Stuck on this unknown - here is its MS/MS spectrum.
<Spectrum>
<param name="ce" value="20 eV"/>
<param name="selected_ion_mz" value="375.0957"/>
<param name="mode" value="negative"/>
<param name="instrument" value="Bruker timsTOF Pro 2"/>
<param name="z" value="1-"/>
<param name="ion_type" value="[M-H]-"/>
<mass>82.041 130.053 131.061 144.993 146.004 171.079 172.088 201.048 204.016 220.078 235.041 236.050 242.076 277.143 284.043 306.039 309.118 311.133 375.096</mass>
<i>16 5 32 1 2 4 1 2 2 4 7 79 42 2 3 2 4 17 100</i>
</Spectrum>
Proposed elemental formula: C17H20N4O2S2. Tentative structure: S(=O)(=O)(Cc1csc(CCC)n1)c1nnc(C)n1Cc1ccccc1.
